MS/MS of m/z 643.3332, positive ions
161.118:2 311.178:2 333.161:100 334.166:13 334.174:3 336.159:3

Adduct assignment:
[2M+Na]+
Exact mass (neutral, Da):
310.1715
So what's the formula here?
C16H26N2O2S
Assign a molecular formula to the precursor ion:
C32H52N4NaO4S2+
Which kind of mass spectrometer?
Bruker timsTOF Pro 2
CE:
40 eV
Collision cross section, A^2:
251.9
